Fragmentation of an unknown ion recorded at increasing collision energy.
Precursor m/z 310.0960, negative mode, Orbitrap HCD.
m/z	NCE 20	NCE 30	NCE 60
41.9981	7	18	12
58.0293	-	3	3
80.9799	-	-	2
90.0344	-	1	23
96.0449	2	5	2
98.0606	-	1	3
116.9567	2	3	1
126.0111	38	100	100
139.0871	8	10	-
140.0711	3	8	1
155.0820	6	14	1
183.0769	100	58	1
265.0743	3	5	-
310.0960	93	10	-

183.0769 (C8H11N2O3-) is most intense at low collision energy but is overtaken by 126.0111 (C6H5ClN-) at high collision energy.
adduct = [M-H]-
formula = C14H18ClN3O3
smiles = NC(=O)C1(O)CCCN(CC(=O)Nc2ccccc2Cl)C1
